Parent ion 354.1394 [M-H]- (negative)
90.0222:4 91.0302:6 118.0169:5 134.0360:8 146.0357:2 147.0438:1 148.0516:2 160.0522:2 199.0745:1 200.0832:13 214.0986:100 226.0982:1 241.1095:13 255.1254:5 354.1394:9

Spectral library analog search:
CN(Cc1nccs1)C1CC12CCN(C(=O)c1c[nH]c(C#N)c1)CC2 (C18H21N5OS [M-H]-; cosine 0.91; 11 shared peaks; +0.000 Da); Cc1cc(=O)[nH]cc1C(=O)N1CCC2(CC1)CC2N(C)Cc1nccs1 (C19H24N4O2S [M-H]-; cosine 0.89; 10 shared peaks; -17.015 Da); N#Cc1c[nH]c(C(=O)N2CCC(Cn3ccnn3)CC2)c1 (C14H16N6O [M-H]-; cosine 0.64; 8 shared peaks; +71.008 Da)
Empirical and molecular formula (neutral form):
C18H21N5OS
Major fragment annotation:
241.1095 C13H13N4O-; 214.0986 C12H12N3O-; 200.0832 C11H10N3O-; 134.0360 C6H4N3O-; 91.0302 C5H3N2-
Note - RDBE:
11
Record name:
5-(1-{methyl[(1,3-thiazol-2-yl)methyl]amino}-6-azaspiro[2.5]octane-6-carbonyl)-1H-pyrrole-3-carbonitrile
Proposed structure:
CN(Cc1nccs1)C1CC12CCN(C(=O)c1cc(C#N)c[nH]1)CC2
Instrument:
Bruker timsTOF Pro 2
Energy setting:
40 eV
Collision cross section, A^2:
193.8
